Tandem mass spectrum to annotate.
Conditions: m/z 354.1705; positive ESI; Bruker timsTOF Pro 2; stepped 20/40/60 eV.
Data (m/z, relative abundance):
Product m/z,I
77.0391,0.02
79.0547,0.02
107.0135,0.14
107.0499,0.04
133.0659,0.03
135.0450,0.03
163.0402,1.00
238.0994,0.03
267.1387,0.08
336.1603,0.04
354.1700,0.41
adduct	[M+H]+
neutral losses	H2O (water) to 336.1603
formula	C21H23NO4
smiles	CCc1ccc(C2CN(C(=O)c3cccc4c3OCCO4)CCO2)cc1
name	4-(2,3-dihydro-1,4-benzodioxine-5-carbonyl)-2-(4-ethylphenyl)morpholine
